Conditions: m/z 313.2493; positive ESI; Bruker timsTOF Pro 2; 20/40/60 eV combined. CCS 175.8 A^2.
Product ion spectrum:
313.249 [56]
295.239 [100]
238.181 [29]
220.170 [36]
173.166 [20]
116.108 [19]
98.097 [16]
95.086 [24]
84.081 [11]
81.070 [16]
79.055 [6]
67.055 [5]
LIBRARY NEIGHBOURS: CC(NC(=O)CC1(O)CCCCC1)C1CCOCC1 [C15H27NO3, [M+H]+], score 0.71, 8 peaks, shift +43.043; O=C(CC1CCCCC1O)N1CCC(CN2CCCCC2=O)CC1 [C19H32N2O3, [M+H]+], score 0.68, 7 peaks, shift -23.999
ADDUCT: [M+H]+
NEUTRAL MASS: 312.2413
FORMULA: C17H32N2O3
PRECURSOR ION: C17H33N2O3+
GROUPS: amide, alcohol, methoxy, tertiary amine, piperazine
SMILES: COCCN1C(C)CN(C(=O)CC2(O)CCCCC2)CC1C
NAME: 2-(1-hydroxycyclohexyl)-1-[4-(2-methoxyethyl)-3,5-dimethylpiperazin-1-yl]ethan-1-one
